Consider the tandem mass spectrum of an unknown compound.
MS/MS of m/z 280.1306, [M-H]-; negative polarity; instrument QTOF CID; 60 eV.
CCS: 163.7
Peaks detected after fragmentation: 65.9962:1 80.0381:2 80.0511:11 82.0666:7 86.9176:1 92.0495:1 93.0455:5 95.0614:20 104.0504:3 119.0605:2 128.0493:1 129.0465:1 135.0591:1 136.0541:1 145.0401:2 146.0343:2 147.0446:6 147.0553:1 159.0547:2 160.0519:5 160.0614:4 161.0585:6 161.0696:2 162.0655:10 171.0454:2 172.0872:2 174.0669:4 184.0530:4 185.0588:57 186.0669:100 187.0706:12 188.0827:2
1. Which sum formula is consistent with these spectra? C13H19N3O4
2. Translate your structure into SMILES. COCC1(C(=O)O)CCCN1C(=O)c1cn(C)nc1C
